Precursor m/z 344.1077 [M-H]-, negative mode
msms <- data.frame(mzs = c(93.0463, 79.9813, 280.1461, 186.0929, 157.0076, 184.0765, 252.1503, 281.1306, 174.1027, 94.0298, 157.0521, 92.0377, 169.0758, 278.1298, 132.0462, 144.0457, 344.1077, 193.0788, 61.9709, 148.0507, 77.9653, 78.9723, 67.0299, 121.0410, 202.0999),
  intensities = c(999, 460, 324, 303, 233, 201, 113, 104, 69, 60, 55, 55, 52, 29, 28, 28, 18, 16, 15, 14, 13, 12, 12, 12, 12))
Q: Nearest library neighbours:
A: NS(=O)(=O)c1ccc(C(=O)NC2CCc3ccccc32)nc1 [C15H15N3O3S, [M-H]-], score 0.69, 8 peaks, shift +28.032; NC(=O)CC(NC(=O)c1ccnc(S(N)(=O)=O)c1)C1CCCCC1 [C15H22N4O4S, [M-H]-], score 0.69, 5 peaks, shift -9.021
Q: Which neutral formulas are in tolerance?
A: C17H19N3O3S (+0.8 ppm), C16H21ClFNO4 (+1.9 ppm), C17H22ClF2NS (+5.9 ppm), C15H18F3N3OS (+7.8 ppm), C13H20F4NO3P (+9.5 ppm); 71 CHNOPSFCl formulas within 10 ppm
Q: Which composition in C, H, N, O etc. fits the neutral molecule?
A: C17H19N3O3S
Q: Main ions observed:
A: 186.0929 C12H12NO-, 157.0076 C5H5N2O2S-, 93.0463 C5H5N2-, 92.0377 C5H4N2-, 79.9813 H2NO2S-
Q: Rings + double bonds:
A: 10
Q: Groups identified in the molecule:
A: amide; sulfonamide; benzene ring; pyridine; piperidine
Q: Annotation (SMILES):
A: NS(=O)(=O)c1cc(C(=O)N2CCCCC2c2ccccc2)ccn1
Q: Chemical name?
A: 4-(2-phenylpiperidine-1-carbonyl)pyridine-2-sulfonamide
Q: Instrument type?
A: Bruker timsTOF Pro 2
Q: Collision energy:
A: 40 eV
Q: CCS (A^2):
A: 187.6
